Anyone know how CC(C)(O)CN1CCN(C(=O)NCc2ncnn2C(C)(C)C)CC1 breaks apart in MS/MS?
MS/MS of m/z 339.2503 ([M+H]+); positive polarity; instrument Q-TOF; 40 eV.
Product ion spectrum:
strong (>30%): 125.0463 141.1390 159.1496
medium (5-30%): 82.0401 86.0968 112.1124 167.1182 185.1292
weak (<5%): 84.0686 85.0760 98.0972
